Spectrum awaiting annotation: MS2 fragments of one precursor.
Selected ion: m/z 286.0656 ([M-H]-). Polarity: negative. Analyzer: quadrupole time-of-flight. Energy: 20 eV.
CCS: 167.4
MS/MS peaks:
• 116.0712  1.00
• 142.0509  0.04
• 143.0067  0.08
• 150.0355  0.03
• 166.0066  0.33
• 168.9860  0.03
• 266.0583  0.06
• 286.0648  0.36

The [M-H]- assignment implies a neutral mass of 286.0656 + 1.0073 = 287.0729 Da.
formula_candidates=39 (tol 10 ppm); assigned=C13H15ClFNO3; error=+1.5 ppm; rdbe=6
Fragment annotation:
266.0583 C13H13ClNO3-, loss of hydrogen fluoride (FH)
168.9860 C8H3ClFO-, loss of C5H11NO2
166.0066 C8H5ClNO-, loss of C5H9FO2
143.0067 C7H5ClF-, loss of C6H9NO3
142.0509 C6H8NO3-, loss of C7H6ClF
116.0712 C5H10NO2-, loss of C8H4ClFO
Thus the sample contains 3-[2-(2-chloro-6-fluorophenyl)acetamido]-2,2-dimethylpropanoic acid (C13H15ClFNO3), drawn as CC(C)(CNC(=O)Cc1c(F)cccc1Cl)C(=O)O.
